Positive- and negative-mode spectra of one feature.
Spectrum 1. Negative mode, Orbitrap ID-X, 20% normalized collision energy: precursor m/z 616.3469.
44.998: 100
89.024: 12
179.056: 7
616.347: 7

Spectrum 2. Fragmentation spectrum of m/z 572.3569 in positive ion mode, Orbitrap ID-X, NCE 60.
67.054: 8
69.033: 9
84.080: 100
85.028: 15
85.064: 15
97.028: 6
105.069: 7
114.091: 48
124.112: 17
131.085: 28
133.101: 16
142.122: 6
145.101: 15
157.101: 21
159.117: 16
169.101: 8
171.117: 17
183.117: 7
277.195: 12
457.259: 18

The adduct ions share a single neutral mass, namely 571.3487 from 616.3469 as [M+HCOO]-, 571.3496 from 572.3569 as [M+H]+.
formula	C33H49NO7
fragments	from the [M+H]+ precursor, 457.259 C27H37O6+; 157.101 C12H13+; 131.085 C10H11+; 114.091 C6H12NO+; 84.080 C5H10N+
class	Benzenoids / Fluorenes
smiles	Cc1c(C(C)C2NCC(C)CC2O)ccc2c1CC1C2CC=C2CC(OC3OC(CO)C(O)C(O)C3O)CCC21C
name	Veratrosine
